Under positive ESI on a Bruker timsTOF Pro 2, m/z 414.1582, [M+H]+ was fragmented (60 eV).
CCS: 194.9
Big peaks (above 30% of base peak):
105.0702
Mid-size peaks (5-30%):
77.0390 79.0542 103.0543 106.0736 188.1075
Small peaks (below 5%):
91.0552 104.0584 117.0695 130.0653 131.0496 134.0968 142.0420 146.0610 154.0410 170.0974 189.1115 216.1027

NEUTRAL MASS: 413.1506
FRAGMENTS: 188.1075 C12H14NO+, 105.0702 C8H9+, 103.0543 C8H7+, 79.0542 C6H7+, 77.0390 C6H5+
DIAGNOSTIC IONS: 77.0390 = phenyl
FORMULA: C22H24ClN3O3
RDBE: 12
SMILES: C(CN1CC(C(=O)NCC(=O)Nc2cccc(Cl)c2C)CC1=O)c1ccccc1
NAME: N-(3-chloro-2-methylphenyl)-2-{[5-oxo-1-(2-phenylethyl)pyrrolidin-3-yl]formamido}acetamide
